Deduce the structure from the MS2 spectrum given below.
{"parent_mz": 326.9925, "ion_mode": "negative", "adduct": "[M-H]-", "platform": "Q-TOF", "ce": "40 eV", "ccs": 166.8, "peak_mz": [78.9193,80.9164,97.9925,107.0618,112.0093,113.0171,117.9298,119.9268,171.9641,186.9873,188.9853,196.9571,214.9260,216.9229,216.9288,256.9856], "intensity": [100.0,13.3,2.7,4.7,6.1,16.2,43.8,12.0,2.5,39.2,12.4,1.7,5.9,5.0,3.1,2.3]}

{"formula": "C11H13BrN4OS", "name": "4-bromo-N-(4-methyl-1,3-thiazol-2-yl)-3-(propan-2-yl)-1H-pyrazole-5-carboxamide", "smiles": "c1(C)csc(NC(=O)c2[nH]nc(C(C)C)c2Br)n1"}
